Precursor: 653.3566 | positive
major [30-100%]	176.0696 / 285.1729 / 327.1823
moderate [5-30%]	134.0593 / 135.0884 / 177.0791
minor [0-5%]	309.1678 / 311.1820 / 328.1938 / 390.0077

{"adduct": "[2M+H]+", "formula": "C18H22N4O2", "fragments": "327.1823 C18H23N4O2+; 285.1729 C16H21N4O+; 176.0696 C10H10NO2+; 134.0593 C8H8NO+", "smiles": "CC(=O)Nc1cc(C(=O)N2CCC(c3cnn(C)c3)C2)ccc1C", "instrument": "Bruker timsTOF Pro 2", "collision_energy": "60 eV", "ccs": "234.8"}
